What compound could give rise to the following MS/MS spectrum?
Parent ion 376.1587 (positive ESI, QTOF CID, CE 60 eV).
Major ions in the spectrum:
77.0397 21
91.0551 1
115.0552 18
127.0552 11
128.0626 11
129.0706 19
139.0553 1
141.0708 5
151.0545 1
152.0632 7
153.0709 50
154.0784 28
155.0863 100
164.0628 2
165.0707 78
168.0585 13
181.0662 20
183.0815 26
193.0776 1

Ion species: [M+H]+. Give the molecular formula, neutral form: C20H25NO4S. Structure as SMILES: C(C)(C)(C)NC(=O)C(C)S(=O)(=O)Cc1ccccc1Oc1ccccc1.
